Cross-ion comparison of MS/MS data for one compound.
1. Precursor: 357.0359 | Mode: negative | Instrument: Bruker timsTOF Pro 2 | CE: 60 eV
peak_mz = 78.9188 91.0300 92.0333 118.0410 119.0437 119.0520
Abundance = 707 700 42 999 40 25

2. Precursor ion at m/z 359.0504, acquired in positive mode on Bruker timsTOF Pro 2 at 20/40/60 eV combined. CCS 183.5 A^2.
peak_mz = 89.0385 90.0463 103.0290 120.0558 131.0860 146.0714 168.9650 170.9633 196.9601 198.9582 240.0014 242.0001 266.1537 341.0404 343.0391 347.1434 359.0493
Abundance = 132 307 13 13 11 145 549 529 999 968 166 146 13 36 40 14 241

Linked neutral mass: 358.0432 from 357.0359 as [M-H]-, 358.0431 from 359.0504 as [M+H]+
{"formula": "C16H15BrN4O", "fragments": "from the [M+H]+ precursor, 240.0014 C10H11BrNO+, 196.9601 C8H6BrO+, 168.9650 C7H6Br+, 146.0714 C8H8N3+, 90.0463 C7H6+", "smiles": "Cc1ccc(Br)cc1C(=O)NCCNc1ccc(C#N)cn1"}
